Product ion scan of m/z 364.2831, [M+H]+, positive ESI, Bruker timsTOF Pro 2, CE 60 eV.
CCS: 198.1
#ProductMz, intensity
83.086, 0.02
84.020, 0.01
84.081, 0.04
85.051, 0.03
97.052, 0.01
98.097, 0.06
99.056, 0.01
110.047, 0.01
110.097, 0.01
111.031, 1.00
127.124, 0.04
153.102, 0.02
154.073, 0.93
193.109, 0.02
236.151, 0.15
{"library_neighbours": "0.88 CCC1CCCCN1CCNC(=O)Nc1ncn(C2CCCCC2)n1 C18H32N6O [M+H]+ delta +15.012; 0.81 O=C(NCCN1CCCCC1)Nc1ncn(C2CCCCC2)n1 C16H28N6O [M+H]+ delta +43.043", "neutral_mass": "363.2747", "formula": "C18H33N7O", "diagnostic_ions": "84.081 = tetrahydropyridinium (piperidine type)", "groups": "tertiary amine, urea, piperidine", "smiles": "CN(C)C1CCN(CCNC(=O)Nc2ncn(C3CCCCC3)n2)CC1"}
